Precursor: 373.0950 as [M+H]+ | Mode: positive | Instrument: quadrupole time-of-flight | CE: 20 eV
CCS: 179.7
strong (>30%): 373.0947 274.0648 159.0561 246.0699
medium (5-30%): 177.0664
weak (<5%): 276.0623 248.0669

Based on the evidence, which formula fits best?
C15H15F3N4O2S
Structure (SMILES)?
Cc1ccn2cc(C(=O)N3CSCC3C(=O)NCC(F)(F)F)nc2c1
